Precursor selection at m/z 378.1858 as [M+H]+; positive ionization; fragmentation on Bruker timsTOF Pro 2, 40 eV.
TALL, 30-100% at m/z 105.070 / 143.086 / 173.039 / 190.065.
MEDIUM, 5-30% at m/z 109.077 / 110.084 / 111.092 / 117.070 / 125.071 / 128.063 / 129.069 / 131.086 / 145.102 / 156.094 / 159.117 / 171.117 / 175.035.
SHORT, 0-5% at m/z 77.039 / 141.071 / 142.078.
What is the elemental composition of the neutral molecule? C19H27N3O3S. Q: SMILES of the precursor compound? C1CC(CNS(=O)(=O)c2c(C)nn(C)c2C)(c2ccccc2C)CCO1. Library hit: 1,3,5-trimethyl-N-{[4-(2-methylphenyl)oxan-4-yl]methyl}-1H-pyrazole-4-sulfonamide.
